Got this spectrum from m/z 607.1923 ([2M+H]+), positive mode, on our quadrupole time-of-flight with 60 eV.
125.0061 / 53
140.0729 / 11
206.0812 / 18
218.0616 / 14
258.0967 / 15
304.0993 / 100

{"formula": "C16H17NO3S", "precursor_ion": "C32H35N2O6S2+", "groups": "carboxylic acid; amide; benzene ring; thiophene", "smiles": "Cc1cscc1C(=O)Nc1ccc(C(C)(C)C(=O)O)cc1"}
